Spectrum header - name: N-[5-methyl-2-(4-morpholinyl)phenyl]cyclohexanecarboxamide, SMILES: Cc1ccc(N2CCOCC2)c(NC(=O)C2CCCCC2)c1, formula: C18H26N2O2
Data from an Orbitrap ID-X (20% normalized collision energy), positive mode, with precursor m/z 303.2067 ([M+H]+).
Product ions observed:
83.085 <102> (C6H11+)
193.133 <60> (C11H17N2O+)
202.110 <30> (C12H14N2O+)
285.196 <48> (C18H25N2O+)
303.207 <999> (C18H27N2O2+)
